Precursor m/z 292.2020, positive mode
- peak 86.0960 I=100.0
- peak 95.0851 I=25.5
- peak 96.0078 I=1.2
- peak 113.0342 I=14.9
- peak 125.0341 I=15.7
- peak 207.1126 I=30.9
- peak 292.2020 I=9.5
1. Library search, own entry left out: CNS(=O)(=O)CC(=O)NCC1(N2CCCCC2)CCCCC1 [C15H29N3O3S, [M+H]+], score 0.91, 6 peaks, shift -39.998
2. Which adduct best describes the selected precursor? [M+H]+
3. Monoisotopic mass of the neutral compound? 291.1947
4. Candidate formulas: C16H25N3O2 (+0.2 ppm), C9H25N9S (-2.2 ppm), C13H26FN3O3 (-3.8 ppm); 4 CHNOPSFCl formulas within 5 ppm
5. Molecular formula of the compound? C16H25N3O2
6. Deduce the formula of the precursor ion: C16H26N3O2+
7. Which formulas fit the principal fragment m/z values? 207.1126 C11H15N2O2+; 95.0851 C7H11+; 86.0960 C5H12N+
8. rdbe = 6
9. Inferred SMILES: O=C(NCC1(N2CCCCC2)CCCCC1)c1ccon1
10. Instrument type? Orbitrap ID-X
11. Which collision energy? NCE 30%
